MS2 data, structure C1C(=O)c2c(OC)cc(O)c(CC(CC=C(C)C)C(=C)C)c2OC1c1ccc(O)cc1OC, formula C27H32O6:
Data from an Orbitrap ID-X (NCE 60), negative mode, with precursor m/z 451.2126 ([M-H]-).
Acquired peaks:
[65.003:35]
[78.011:42] = C5H2O-
[119.014:27] = C7H3O2-
[133.029:43] = C8H5O2-
[134.037:999] = C8H6O2-
[149.061:901] = C9H9O2-
[163.004:396] = C8H3O4-
[163.040:27] = C9H7O3-
[173.061:113] = C11H9O2-
[177.019:27] = C9H5O4-
[201.128:76] = C14H17O-
[217.051:65]
